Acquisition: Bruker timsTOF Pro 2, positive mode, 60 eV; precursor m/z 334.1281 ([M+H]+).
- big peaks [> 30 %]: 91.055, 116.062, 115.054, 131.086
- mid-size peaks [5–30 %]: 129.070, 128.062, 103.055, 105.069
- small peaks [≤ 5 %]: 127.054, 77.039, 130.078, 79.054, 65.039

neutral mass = 333.1201
precursor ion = C16H15F3N5+
diagnostic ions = 91.055 = benzyl/tropylium; 77.039 = phenyl
formula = C16H14F3N5
smiles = FC(F)(F)c1nc(NCc2ccc(C3CC3)cc2)c2nc[nH]c2n1
name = N-[(4-cyclopropylphenyl)methyl]-2-(trifluoromethyl)-9H-purin-6-amine
